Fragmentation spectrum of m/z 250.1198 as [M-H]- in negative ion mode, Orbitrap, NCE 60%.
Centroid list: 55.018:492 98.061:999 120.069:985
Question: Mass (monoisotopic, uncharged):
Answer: 251.1270
Question: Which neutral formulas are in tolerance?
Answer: C12H17N3O3 (+0.3 ppm), C7H18ClN7O (+3.7 ppm), C9H18FN3O4 (-4.2 ppm); 4 CHNOPSFCl formulas within 5 ppm
Question: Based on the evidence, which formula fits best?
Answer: C12H17N3O3
Question: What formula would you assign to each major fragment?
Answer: 120.069 C7H8N2-, 98.061 C5H8NO-, 55.018 C3H3O-
Question: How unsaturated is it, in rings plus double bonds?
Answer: 6
Question: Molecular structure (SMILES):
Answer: CCN1C(=O)CC(C(=O)O)C1c1cnn(C)c1C
